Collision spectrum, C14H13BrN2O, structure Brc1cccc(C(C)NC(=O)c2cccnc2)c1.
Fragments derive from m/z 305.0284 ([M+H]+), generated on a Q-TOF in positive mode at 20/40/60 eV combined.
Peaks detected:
Minor (up to 5%):
197.9907 [C8H9BrN+], 103.0543 [C8H7+]
Intermediate (5 to 30%):
108.0450 [C6H6NO+], 106.0293 [C6H4NO+], 104.0625 [C8H8+], 96.0447, 78.0341 [C5H4N+]
Dominant (over 30%):
305.0293 [C14H14BrN2O+], 123.0559 [C6H7N2O+], 80.0498 [C5H6N+]
